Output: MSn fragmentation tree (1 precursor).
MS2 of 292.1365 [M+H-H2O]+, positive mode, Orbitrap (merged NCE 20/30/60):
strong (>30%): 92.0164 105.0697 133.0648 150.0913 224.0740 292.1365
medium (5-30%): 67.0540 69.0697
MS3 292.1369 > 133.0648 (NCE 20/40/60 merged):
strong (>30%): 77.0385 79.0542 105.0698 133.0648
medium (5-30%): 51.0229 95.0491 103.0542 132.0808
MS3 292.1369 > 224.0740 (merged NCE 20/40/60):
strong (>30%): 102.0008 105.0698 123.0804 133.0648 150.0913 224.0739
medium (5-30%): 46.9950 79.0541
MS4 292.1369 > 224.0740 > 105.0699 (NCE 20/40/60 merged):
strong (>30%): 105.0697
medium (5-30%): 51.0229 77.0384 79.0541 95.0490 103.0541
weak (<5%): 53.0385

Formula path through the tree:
C16H22NO2S+ -(C7H13NOS)-> C9H9O+
C16H22NO2S+ -(C5H8)-> C11H14NO2S+ -(C3H5NO2S)-> C8H9+
formula	C16H23NO3S
smiles	O=C(CSC1CCCC1)NCC1(O)CCCc2occc21
